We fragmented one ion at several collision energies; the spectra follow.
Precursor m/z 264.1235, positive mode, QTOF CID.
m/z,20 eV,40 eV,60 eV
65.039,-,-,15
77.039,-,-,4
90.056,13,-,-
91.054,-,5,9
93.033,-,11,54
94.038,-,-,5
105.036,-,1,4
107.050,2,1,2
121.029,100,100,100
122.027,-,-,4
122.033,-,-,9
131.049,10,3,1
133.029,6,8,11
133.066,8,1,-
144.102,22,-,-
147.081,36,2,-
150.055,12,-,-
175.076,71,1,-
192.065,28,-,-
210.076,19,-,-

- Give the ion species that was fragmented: [M+H]+
- Fragment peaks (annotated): 210.076 C10H12NO4+, 192.065 C10H10NO3+, 175.076 C11H11O2+, 150.055 C8H8NO2+, 147.081 C10H11O+, 133.029 C8H5O2+, 121.029 C7H5O2+, 93.033 C6H5O+
- Provide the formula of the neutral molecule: C14H17NO4
- SMILES: O=C(O)CCNC(=O)c1ccccc1OCC1CC1
